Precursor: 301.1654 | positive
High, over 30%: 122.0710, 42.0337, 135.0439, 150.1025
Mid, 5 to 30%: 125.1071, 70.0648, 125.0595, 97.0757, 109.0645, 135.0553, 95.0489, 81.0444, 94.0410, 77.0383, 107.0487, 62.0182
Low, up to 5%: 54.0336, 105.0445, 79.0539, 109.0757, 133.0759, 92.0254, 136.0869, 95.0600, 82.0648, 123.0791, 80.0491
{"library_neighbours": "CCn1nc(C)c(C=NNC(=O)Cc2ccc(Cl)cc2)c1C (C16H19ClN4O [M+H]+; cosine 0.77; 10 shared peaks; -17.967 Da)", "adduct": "[M+H]+", "neutral_mass": "300.1586", "candidate_formulas": "C11H21ClN8 (+1.2 ppm), C16H20N4O2 (-1.7 ppm), C11H23F3N4S (-4.8 ppm); 14 CHNOPSFCl formulas within 5 ppm", "formula": "C16H20N4O2", "instrument": "Orbitrap ID-X", "collision_energy": "NCE 60"}
